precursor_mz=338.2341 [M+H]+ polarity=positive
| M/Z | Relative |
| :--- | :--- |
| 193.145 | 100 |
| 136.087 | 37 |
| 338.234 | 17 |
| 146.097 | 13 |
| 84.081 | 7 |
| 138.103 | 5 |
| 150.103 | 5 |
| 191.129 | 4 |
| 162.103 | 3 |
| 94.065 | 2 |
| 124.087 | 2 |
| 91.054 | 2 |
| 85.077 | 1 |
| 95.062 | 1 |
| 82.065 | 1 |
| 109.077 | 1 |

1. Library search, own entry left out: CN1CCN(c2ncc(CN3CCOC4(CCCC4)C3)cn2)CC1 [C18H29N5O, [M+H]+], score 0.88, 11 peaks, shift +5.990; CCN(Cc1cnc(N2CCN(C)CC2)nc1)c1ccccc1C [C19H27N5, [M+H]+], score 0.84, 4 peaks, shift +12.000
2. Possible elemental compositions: C20H27N5 (+0.5 ppm), C16H32FNO5 (+1.1 ppm), C12H28FN7O3 (+9.1 ppm); 17 CHNOPSFCl formulas within 10 ppm
3. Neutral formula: C20H27N5
4. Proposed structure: c1(CN2CCCC2c2ccccc2)cnc(N2CCN(C)CC2)nc1
5. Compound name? 2-(4-methylpiperazin-1-yl)-5-[(2-phenylpyrrolidin-1-yl)methyl]pyrimidine
6. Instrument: Bruker timsTOF Pro 2
7. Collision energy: stepped 20/40/60 eV
8. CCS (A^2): 181.2
